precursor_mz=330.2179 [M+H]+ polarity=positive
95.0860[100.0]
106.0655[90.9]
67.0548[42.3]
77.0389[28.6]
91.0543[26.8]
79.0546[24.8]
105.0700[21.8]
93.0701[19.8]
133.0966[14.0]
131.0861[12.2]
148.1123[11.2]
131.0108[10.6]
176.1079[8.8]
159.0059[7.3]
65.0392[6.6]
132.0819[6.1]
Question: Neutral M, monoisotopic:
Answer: 329.2103
Question: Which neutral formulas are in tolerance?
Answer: C19H27N3O2 (+0.9 ppm), C14H28ClN7 (+3.5 ppm), C13H29F2N3O4 (-6.0 ppm), C15H23N9 (+9.1 ppm), C11H28FN5O5 (+9.6 ppm); 19 CHNOPSFCl formulas within 10 ppm
Question: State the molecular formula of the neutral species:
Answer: C19H27N3O2
Question: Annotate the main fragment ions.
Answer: 106.0655 C7H8N+, 95.0860 C7H11+, 67.0548 C5H7+
Question: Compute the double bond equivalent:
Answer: 8
Question: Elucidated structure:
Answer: CC(C)C(=O)Nc1cccc(CNC(=O)NCC2CC=CCC2)c1
Question: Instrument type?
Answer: Bruker timsTOF Pro 2
Question: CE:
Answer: 60 eV
Question: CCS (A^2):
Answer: 181.1
